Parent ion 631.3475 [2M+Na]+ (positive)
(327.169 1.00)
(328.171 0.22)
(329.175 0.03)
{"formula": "C17H24N2O3", "instrument": "Bruker timsTOF Pro 2", "collision_energy": "20/40/60 eV combined", "ccs": "258.6"}
